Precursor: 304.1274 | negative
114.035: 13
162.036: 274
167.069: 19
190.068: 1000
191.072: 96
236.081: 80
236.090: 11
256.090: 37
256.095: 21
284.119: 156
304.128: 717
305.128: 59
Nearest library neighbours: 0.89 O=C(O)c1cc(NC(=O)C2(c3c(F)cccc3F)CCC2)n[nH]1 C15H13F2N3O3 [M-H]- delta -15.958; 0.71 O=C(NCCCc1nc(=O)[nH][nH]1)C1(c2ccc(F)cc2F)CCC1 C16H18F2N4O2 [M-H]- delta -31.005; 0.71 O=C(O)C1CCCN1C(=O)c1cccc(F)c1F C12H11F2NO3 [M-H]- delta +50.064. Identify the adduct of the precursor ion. [M-H]-. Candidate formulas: C16H17F2N3O (+2.3 ppm), C9H20N7O3P (-6.1 ppm), C10H22ClF2N3O3 (+9.5 ppm); 25 CHNOPSFCl formulas within 10 ppm. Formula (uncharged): C16H17F2N3O. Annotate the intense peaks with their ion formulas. 284.119 C16H15FN3O-, 190.068 C11H9FNO-, 162.036 C9H5FNO-. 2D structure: O=C(NCCc1cn[nH]c1)C1(c2c(F)cccc2F)CCC1. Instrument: Bruker timsTOF Pro 2. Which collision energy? 20 eV. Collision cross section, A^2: 165.9.
